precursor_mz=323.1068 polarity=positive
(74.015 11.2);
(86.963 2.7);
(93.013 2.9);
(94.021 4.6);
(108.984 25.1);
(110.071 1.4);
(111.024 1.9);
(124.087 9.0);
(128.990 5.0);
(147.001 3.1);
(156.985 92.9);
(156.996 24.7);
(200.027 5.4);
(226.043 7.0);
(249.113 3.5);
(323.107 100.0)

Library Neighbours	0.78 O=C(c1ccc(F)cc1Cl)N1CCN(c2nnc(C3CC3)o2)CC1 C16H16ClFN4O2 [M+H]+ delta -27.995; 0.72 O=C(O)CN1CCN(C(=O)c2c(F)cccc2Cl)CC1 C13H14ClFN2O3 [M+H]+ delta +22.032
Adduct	[M+H]+
Formula	C15H16ClFN4O
Groups	amide; benzene ring; piperazine; imidazole; aryl fluoride; aryl chloride
Smiles	Cn1ccnc1N1CCN(C(=O)c2c(F)cccc2Cl)CC1
Instrument	Orbitrap ID-X, MSn scans merged into one pseudo-MS2
Collision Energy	NCE 20/40/45/60 merged
